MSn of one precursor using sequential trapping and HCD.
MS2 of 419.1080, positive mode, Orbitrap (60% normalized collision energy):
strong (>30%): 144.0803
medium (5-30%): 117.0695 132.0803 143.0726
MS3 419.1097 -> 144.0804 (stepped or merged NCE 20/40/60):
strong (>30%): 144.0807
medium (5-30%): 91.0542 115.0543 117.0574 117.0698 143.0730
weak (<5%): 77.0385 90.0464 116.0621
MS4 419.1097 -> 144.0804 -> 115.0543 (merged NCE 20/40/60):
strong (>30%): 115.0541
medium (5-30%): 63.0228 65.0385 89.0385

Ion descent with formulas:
C20H23N2O4S2+ -(C10H13NO4S2)-> C10H10N+ -(CH3N)-> C9H7+
ADDUCT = [M+H]+
FORMULA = C20H22N2O4S2
SMILES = O=S1(=O)CC(NCCc2c[nH]c3ccccc23)C(S(=O)(=O)c2ccccc2)C1
